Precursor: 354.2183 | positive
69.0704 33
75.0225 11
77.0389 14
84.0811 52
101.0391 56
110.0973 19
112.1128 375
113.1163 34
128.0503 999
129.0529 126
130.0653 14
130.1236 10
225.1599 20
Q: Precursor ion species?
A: [M+H]+
Q: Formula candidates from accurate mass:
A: C21H27N3O2 (+2.0 ppm), C11H25F2N9O2 (+3.1 ppm), C16H33FNO4P (-5.9 ppm), C18H31N3O2S (-7.6 ppm); 31 CHNOPSFCl formulas within 10 ppm
Q: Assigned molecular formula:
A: C21H27N3O2
Q: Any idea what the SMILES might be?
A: O=C(c1nccc2ccccc12)N1CCC(OCCN2CCCCC2)C1
Q: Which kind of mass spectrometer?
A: Bruker timsTOF Pro 2
Q: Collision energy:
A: 60 eV
Q: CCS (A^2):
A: 179.8
